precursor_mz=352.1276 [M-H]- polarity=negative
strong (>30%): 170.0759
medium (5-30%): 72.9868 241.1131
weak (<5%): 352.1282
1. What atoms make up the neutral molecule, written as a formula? C15H23N5OS2
2. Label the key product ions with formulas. 241.1131 C10H17N4OS-; 170.0759 C7H12N3S-
3. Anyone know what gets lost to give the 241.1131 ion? C5H5NS
4. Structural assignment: CCC(CC)c1nnc(NC(=O)N(CC)CCc2nccs2)s1
5. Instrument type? Bruker timsTOF Pro 2
6. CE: stepped 20/40/60 eV
7. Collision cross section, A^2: 192.1
